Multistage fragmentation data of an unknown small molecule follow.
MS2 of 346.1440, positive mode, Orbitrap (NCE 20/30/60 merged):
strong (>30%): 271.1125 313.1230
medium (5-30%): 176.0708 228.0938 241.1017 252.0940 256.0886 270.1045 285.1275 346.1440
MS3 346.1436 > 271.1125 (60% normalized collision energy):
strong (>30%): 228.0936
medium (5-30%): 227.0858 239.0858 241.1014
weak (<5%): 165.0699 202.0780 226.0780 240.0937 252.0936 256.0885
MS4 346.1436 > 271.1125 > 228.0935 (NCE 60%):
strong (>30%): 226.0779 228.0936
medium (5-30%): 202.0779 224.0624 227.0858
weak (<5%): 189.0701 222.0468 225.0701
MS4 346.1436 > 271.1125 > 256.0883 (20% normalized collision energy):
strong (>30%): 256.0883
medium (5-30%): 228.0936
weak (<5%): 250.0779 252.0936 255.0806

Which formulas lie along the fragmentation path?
C22H20NO3+ -(C2H5NO2)-> C20H15O+ -(C2H3O)-> C18H12+
C22H20NO3+ -(C2H5NO2)-> C20H15O+ -(CH3)-> C19H12O+
Adduct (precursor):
[M+H]+
Which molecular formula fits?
C22H19NO3
Compound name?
HDAC8-IN-1
Structure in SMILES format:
COc1ccc(C=CC(=O)NO)c(-c2ccc(-c3ccccc3)cc2)c1
